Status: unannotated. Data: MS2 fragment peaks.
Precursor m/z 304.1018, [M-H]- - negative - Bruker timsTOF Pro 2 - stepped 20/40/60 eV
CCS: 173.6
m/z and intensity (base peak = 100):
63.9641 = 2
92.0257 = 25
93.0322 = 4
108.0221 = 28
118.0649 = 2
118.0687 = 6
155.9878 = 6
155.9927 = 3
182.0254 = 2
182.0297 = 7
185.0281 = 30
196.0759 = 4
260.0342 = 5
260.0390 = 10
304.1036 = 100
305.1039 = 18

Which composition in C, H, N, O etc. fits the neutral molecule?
C16H19NO3S
Which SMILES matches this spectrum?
CCOc1ccc(S(=O)(=O)NC(C)c2ccccc2)cc1
Which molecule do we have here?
4-ethoxy-N-(1-phenylethyl)benzene-1-sulfonamide
